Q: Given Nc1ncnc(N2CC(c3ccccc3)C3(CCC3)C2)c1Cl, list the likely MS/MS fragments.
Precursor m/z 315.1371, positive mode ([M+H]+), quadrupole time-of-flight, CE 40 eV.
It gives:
MZ=91.0549|INT=17[C7H7+] MZ=115.0553|INT=4[C9H7+] MZ=118.0177|INT=9 MZ=128.0631|INT=9[C10H8+] MZ=129.0097|INT=5[C4H4ClN3+] MZ=129.0707|INT=15[C10H9+]
MZ=143.0862|INT=7[C11H11+] MZ=145.0287|INT=34[C4H6ClN4+] MZ=157.0286|INT=100[C5H6ClN4+] MZ=251.1292|INT=5[C15H15N4+] MZ=287.1061|INT=61[C15H16ClN4+] MZ=315.1376|INT=26[C17H20ClN4+]
